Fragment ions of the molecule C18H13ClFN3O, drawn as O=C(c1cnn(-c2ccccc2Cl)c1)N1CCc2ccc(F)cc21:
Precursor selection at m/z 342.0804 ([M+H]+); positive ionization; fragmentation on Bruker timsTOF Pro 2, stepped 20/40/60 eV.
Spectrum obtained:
(342.0811 37)
(205.0169 100)
(179.0038 2)
(178.0078 4)
(177.0219 4)
(170.0479 2)
(164.0507 4)
(163.0069 2)
(150.0112 10)
(146.0407 4)
(142.0530 8)
(141.0454 3)
(138.0111 6)
(123.0002 3)
(114.0345 3)
(111.0003 5)
